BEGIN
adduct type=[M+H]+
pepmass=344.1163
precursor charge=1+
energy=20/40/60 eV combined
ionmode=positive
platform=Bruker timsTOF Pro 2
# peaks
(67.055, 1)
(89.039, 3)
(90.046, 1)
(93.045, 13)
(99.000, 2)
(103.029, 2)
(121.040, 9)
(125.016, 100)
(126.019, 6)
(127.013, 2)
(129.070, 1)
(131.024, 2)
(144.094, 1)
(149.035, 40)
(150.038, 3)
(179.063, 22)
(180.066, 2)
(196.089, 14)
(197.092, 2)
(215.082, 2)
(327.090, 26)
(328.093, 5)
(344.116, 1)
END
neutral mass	343.1088
formula	C18H18ClN3O2
groups	amide, benzene ring, pyridine, aryl chloride
smiles	NC(=O)c1ncccc1C(=O)NCC1(c2ccc(Cl)cc2)CCC1
